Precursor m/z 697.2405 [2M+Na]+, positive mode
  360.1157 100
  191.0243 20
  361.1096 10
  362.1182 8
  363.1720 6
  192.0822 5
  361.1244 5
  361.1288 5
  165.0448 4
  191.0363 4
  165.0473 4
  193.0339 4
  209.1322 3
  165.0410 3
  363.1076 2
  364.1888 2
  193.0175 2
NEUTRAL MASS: 337.1260
FORMULA: C16H20FN3O2S
SMILES: CCOc1ccc(CNC(=O)NCc2ncc(CC)s2)cc1F
INSTRUMENT: Bruker timsTOF Pro 2
COLLISION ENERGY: 60 eV
CCS: 249.5
